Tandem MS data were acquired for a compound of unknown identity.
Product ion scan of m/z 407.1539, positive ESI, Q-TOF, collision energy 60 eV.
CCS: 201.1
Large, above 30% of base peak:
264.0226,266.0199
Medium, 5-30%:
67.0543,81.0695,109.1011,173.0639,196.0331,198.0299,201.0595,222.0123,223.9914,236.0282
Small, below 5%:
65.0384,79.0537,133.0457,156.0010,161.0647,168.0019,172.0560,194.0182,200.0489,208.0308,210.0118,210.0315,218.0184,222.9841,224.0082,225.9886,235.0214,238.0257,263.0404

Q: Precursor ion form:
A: [M+H]+
Q: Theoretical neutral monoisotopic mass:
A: 406.1459
Q: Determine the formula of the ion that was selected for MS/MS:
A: C21H25ClFN2O3+
Q: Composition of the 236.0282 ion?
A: C12H8ClFNO+
Q: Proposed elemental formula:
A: C21H24ClFN2O3
Q: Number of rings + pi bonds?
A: 10
Q: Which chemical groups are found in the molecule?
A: amide, alcohol, benzene ring, pyridine, aryl fluoride, aryl chloride
Q: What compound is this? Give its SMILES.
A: C1CCC(C(O)CNC(=O)c2cn(C3CC3)c3cc(Cl)c(F)cc3c2=O)CC1
